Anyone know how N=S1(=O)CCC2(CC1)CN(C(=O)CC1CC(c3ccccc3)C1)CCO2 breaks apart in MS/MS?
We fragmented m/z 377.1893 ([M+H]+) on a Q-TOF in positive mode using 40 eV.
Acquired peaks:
91.0547,100; 112.0763,87; 126.0922,58; 129.0375,28; 140.1078,59; 145.1021,24; 188.0749,68; 377.1911,42
CCS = 185.6
